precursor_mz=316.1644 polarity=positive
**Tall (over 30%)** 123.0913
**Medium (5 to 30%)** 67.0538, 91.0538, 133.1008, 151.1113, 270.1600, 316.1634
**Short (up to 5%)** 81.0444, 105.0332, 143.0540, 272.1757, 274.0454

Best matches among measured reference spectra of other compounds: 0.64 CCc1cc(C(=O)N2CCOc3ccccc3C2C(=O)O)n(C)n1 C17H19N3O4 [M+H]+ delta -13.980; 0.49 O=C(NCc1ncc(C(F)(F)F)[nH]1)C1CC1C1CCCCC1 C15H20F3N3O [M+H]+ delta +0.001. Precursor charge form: [M+H]+. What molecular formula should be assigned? C17H21N3O3. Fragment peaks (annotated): 270.1600 C16H20N3O+; 123.0913 C7H11N2+; 91.0538 C7H7+. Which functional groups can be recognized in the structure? carboxylic acid; tertiary amine; benzene ring; pyrazole. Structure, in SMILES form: CC(C)n1ccc(CN2CCOc3ccccc3C2C(=O)O)n1. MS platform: Orbitrap ID-X. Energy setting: NCE 20%.
